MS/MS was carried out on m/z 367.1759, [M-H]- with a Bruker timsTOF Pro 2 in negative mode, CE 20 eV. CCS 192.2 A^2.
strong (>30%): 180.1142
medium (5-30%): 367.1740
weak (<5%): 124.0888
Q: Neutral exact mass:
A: 368.1824
Q: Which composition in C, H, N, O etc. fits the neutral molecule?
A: C18H23F3N4O
Q: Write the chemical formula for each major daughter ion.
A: 180.1142 C9H14N3O-
Q: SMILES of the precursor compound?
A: Cc1nn(C)c(C)c1NC(=O)C(C)N(C)Cc1ccc(C(F)(F)F)cc1
